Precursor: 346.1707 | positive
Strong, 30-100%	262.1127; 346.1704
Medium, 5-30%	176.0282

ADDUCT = [M+H]+
CANDIDATE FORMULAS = C12H27NO10 (-0.2 ppm), C17H23N5OS (+3.2 ppm), C13H28FNO6S (+3.7 ppm); 45 CHNOPSFCl formulas within 10 ppm
FORMULA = C17H23N5OS
SMILES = c1ccnc(-c2nc(CN3CCN(C(=O)CC(C)C)CC3)cs2)n1
INSTRUMENT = Bruker timsTOF Pro 2
COLLISION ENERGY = 20 eV
CCS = 189.7
